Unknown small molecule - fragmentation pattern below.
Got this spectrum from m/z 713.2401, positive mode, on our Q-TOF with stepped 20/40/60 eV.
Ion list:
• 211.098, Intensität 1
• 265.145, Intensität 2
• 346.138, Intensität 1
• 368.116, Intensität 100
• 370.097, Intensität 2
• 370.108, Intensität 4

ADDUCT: [2M+Na]+
FORMULA: C16H19N5O2S
SMILES: Cc1cc2nc(N3CCC(S(N)(=O)=O)CC3)c3ccccc3n2n1
